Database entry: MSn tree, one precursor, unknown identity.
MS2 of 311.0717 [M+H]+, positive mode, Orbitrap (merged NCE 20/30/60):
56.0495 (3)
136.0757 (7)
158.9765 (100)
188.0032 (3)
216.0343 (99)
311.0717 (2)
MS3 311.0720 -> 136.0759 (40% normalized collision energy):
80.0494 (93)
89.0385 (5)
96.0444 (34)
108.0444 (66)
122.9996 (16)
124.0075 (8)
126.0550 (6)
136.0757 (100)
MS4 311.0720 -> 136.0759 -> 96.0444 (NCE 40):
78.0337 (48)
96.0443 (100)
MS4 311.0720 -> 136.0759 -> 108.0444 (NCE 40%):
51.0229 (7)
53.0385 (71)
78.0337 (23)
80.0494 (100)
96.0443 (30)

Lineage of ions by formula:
C15H17Cl2N2O+ -(C7H7Cl2N)-> C8H10NO+ -(C3H4)-> C5H6NO+
C15H17Cl2N2O+ -(C7H7Cl2N)-> C8H10NO+ -(C2H4)-> C6H6NO+
Predicted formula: C15H16Cl2N2O. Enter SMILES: Clc1cccc(CNCCCOc2ccccn2)c1Cl.
